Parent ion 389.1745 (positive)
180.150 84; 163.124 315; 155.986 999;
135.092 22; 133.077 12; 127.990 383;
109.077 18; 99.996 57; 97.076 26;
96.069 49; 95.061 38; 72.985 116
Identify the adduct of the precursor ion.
[M+H]+
Possible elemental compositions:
C20H25ClN4O2 (+1.6 ppm), C17H31ClF2O3S (+5.6 ppm), C15H27F3N2O4S (+7.4 ppm); 107 CHNOPSFCl formulas within 10 ppm
Chemical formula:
C20H25ClN4O2
Which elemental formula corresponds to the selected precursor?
C20H26ClN4O2+
RDB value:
10
Top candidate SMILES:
Cn1ccnc1CC1CCN(C(=O)c2cnc(OCC3CC3)c(Cl)c2)CC1
Instrument:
Bruker timsTOF Pro 2
Energy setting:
60 eV
CCS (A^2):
200.8
